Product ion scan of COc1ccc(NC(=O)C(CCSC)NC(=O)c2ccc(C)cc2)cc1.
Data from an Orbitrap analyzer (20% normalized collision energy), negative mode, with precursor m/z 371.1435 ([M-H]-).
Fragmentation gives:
over 30% | 323.139 [C19H19N2O3-] / 371.142 [C20H23N2O3S-]
5 to 30% | 46.996 [CH3S-] / 107.037 [C6H5NO-] / 122.061 [C7H8NO-] / 174.092 [C11H12NO-] / 200.071 [C12H10NO2-] / 248.074 [C13H14NO2S-] / 356.119 [C19H20N2O3S-]
up to 5% | 134.061 [C8H8NO-] / 160.076 [C10H10NO-]
